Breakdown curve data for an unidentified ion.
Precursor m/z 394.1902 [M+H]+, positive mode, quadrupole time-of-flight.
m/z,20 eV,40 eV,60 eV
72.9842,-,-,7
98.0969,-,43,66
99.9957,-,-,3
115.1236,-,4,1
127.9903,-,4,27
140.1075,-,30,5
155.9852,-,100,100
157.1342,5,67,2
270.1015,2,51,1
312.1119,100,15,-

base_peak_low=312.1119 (C14H19ClN3O3+); base_peak_high=155.9852 (C6H3ClNO2+)
{"fragments": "312.1119 C14H19ClN3O3+, 157.1342 C8H17N2O+, 155.9852 C6H3ClNO2+, 140.1075 C8H14NO+, 127.9903 C5H3ClNO+, 98.0969 C6H12N+", "formula": "C20H28ClN3O3", "smiles": "CC(=O)N1CCC(CNC(=O)c2cnc(OC3CCCCC3)c(Cl)c2)CC1"}
